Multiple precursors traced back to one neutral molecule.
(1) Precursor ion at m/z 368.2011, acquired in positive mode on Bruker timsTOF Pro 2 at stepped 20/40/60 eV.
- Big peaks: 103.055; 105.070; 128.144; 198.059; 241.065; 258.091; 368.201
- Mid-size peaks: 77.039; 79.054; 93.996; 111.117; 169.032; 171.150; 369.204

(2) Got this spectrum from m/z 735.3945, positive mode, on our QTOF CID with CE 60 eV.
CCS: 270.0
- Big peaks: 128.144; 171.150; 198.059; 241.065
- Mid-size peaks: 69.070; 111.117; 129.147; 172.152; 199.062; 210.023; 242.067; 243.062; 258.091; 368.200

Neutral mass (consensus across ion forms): 367.1938 from 368.2011 as [M+H]+, 367.1936 from 735.3945 as [2M+H]+
1. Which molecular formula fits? C18H29N3O3S
2. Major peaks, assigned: from the [2M+H]+ precursor, 368.200 C18H30N3O3S+; 198.059 C9H12NO2S+; 171.150 C9H19N2O+; 128.144 C8H18N+; 111.117 C8H15+
3. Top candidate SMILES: C1CC(C)(C)CCC1NC(=O)NC(C)c1cccc(S(=O)(=O)NC)c1
